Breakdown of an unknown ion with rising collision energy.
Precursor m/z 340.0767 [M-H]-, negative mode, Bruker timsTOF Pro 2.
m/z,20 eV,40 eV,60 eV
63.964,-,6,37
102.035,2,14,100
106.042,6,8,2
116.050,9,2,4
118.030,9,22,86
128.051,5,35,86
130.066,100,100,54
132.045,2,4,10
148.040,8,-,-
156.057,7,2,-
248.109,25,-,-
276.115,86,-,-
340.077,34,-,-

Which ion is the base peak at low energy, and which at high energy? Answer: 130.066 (C9H8N-) and 102.035 (C7H4N-), respectively.
Question: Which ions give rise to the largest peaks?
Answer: 132.045 C8H6NO-; 130.066 C9H8N-; 128.051 C9H6N-; 118.030 C7H4NO-; 102.035 C7H4N-; 63.964 O2S-
Question: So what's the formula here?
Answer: C17H15N3O3S
Question: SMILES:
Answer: CC(NS(=O)(=O)Cc1noc2ccccc12)c1ccc(C#N)cc1
